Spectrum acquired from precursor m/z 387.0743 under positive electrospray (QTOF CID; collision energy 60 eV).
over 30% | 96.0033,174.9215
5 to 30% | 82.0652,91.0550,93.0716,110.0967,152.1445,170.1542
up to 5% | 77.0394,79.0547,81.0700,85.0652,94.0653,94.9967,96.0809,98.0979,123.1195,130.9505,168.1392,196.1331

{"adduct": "[M+H]+", "formula": "C16H23BrN2O2S", "name": "N-[(5-bromothiophen-2-yl)methyl]-4-(oxan-2-yl)piperidine-1-carboxamide", "smiles": "O=C(NCc1ccc(Br)s1)N1CCC(C2CCCCO2)CC1"}
